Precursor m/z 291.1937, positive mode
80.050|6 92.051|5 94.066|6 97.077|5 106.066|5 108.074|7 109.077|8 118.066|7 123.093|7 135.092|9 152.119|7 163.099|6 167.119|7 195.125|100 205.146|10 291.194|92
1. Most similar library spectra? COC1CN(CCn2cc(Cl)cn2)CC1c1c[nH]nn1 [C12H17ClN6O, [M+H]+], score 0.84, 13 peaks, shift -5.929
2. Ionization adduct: [M+H]+
3. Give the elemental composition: C14H22N6O
4. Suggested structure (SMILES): COC1CN(CCn2nc(C)cc2C)CC1c1c[nH]nn1
5. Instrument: Bruker timsTOF Pro 2
6. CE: 20/40/60 eV combined
7. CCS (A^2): 167.0
